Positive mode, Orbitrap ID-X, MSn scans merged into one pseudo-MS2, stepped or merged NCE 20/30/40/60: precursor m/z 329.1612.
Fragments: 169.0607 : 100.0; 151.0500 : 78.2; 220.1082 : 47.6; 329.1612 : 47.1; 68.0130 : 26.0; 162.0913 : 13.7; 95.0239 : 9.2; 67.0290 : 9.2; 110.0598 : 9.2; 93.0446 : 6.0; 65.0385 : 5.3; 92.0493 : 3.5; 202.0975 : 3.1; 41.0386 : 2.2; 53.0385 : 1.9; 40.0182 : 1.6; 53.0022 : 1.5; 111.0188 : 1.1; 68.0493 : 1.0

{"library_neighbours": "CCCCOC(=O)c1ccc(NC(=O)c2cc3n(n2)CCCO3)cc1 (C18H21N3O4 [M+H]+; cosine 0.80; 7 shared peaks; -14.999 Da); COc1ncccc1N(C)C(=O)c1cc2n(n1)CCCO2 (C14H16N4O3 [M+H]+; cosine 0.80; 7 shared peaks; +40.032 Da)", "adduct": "[M+H]+", "candidate_formulas": "C9H22ClFN8O2 (+0.3 ppm), C17H20N4O3 (+1.2 ppm), C12H21ClN8O (+3.8 ppm); 20 CHNOPSFCl formulas within 5 ppm", "formula": "C17H20N4O3", "groups": "amide; pyridine; pyrrolidine; pyrazole", "smiles": "n12nc(C(=O)N3CCC(Oc4cccc(C)n4)C3)cc1OCCC2"}
